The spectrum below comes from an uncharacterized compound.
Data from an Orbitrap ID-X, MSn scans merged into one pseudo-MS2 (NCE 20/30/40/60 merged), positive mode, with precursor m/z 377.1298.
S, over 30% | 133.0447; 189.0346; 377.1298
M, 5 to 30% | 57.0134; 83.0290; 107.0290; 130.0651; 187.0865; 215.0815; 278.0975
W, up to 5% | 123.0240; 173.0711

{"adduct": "[M+H]+", "neutral_mass": "376.1223", "precursor_ion": "C22H18FN2O3+", "fragments": "215.0815 C12H11N2O2+, 189.0346 C11H6FO2+, 187.0865 C11H11N2O+, 133.0447 C9H6F+, 130.0651 C9H8N+", "formula": "C22H17FN2O3", "rdbe": "15", "smiles": "CN(Cc1cc(=O)[nH]c2ccccc12)C(=O)c1ccc(-c2ccc(F)cc2)o1"}
